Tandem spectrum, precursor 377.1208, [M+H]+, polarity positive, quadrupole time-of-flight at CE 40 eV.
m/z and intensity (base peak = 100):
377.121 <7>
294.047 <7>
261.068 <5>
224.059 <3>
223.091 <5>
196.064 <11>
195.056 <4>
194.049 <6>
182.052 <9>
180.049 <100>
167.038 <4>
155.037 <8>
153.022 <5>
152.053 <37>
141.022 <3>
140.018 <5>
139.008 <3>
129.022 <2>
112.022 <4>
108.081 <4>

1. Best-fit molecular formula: C18H21ClN4OS
2. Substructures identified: amide; pyridine; piperazine; thiazole; aryl chloride
3. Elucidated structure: Cc1nc(CC2CC2)sc1C(=O)N1CCN(c2ncccc2Cl)CC1
4. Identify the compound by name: 1-(3-chloropyridin-2-yl)-4-[2-(cyclopropylmethyl)-4-methyl-1,3-thiazole-5-carbonyl]piperazine
